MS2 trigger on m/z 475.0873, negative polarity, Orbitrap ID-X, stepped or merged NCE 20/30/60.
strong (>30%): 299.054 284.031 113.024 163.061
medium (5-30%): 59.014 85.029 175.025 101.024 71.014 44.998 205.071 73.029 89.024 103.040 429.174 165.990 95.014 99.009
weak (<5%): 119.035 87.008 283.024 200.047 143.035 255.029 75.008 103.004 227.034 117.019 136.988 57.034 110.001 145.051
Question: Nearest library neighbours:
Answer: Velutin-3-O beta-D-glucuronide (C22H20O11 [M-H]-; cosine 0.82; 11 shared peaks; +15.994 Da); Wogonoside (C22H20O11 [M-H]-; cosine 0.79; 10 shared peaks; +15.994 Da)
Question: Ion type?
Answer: [M-H]-
Question: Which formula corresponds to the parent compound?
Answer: C22H20O12
Question: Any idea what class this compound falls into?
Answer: Flavonoid glycosides
Question: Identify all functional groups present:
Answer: carboxylic acid; phenol; alcohol; methoxy; glycoside; benzene ring
Question: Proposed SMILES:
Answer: COc1c(OC2OC(C(=O)O)C(O)C(O)C2O)cc2oc(-c3ccc(O)cc3)cc(=O)c2c1O
Question: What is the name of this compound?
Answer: 6-O-Methylscutellarin
